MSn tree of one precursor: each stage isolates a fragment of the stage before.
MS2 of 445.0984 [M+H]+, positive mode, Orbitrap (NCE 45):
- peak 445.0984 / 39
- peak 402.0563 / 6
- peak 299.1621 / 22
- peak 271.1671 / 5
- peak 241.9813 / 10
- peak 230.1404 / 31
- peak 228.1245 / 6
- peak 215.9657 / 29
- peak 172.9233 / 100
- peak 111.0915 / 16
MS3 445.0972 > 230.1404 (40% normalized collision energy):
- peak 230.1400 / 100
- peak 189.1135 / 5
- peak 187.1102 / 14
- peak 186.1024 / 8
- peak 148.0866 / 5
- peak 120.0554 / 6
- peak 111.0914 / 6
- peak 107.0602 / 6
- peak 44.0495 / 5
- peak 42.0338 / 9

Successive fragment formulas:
C19H22BrN6O2+ -(C7H6BrNO2)-> C12H16N5+
FORMULA: C19H21BrN6O2
SMILES: Cc1c(C)nn(-c2ccc(N3CCN(C(=O)c4ccc(Br)o4)CC3)nn2)c1C
